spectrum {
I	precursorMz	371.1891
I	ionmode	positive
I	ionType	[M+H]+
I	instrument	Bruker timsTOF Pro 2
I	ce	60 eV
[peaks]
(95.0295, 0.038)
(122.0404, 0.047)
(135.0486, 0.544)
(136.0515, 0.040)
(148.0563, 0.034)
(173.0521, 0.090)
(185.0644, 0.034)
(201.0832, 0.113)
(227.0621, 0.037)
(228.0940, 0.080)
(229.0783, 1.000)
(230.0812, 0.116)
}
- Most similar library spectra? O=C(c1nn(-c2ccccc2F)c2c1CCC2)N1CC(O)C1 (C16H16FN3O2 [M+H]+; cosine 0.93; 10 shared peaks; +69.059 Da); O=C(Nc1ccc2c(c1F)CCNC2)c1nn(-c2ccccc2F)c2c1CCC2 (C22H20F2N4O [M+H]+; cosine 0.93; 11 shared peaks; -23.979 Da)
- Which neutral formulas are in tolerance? C12H22N10O4 (-2.0 ppm), C20H23FN4O2 (+3.6 ppm), C12H24F6N4O2 (+4.0 ppm), C18H33Cl2FO2 (-6.3 ppm); 62 CHNOPSFCl formulas within 10 ppm
- Give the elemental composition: C20H23FN4O2
- Can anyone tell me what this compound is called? 1-ethyl-4-[1-(2-fluorophenyl)-1H,4H,5H,6H-cyclopenta[c]pyrazole-3-carbonyl]-1,4-diazepan-2-one
- Best-matching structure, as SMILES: CCN1CCCN(C(=O)c2nn(-c3ccccc3F)c3c2CCC3)CC1=O
